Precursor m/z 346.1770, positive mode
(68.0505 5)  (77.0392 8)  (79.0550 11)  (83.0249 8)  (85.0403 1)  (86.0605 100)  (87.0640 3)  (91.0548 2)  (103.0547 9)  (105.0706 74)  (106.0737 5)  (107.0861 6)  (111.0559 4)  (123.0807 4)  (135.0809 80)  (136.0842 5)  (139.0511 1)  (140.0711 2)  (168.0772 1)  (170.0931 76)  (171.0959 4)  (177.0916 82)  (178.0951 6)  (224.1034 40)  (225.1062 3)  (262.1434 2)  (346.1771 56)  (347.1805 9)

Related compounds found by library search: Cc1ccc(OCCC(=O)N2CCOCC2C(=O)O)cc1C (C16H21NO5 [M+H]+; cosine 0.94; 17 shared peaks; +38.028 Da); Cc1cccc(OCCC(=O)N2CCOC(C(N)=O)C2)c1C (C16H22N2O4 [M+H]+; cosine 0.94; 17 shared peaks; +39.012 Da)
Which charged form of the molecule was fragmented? [M+H]+
Uncharged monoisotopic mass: 345.1689
Which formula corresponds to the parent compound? C18H23N3O4
Give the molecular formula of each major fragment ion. 177.0916 C11H13O2+; 170.0931 C7H12N3O2+; 135.0809 C9H11O+; 105.0706 C8H9+; 86.0605 C4H8NO+
Top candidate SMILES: Cc1ccc(OCCC(=O)N2CC(O)CC2c2nc(C)no2)c(C)c1
What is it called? 3-(2,4-dimethylphenoxy)-1-[(2R,4R)-4-hydroxy-2-(3-methyl-1,2,4-oxadiazol-5-yl)pyrrolidin-1-yl]propan-1-one
Which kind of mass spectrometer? Bruker timsTOF Pro 2
Energy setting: 20/40/60 eV combined
CCS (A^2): 182.3
